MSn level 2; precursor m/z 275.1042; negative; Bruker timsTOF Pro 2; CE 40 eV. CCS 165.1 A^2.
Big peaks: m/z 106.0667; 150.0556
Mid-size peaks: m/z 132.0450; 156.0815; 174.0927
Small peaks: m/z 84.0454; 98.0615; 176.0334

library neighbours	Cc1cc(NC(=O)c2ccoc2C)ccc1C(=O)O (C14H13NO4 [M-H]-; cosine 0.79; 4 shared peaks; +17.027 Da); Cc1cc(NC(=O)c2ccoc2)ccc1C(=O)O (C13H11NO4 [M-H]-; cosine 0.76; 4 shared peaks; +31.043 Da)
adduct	[M-H]-
candidate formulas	C14H16N2O4 (+1.7 ppm), C7H13F5N6 (-2.6 ppm), C12H21FN2S2 (-5.6 ppm); 24 CHNOPSFCl formulas within 10 ppm
formula	C14H16N2O4
groups	carboxylic acid, amide, benzene ring
smiles	c1cc(C)c(NC(=O)C2(C(=O)NC)CC2)cc1C(=O)O
